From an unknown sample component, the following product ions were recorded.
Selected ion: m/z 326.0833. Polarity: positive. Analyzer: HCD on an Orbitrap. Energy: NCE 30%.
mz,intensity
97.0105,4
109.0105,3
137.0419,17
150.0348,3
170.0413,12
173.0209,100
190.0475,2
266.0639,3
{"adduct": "[M+H]+", "neutral_mass": "325.0748", "precursor_ion": "C16H15F3NOS+", "formula": "C16H14F3NOS", "smiles": "O=C(NCC1(c2cccs2)CC1)c1ccccc1C(F)(F)F"}
